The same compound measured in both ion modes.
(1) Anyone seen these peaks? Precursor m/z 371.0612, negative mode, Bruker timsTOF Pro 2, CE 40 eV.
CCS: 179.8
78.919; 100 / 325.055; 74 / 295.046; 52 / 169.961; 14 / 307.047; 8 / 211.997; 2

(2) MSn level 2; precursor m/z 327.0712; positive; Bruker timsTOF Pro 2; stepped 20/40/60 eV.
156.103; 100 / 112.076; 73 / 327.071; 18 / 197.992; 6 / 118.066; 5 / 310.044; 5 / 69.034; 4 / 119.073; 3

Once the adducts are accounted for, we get 326.0630 from 371.0612 as [M+HCOO]-; 326.0639 from 327.0712 as [M+H]+.
{"formula": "C14H19BrN2O2", "fragments": "from the [M+HCOO]- precursor, 325.055 C14H18BrN2O2-, 307.047 C14H16BrN2O-, 295.046 C13H16BrN2O-, 169.961 C6H5BrN-, 78.919 Br-", "smiles": "C(=O)(NCCNc1cccc(Br)c1)C1CCOC1C"}
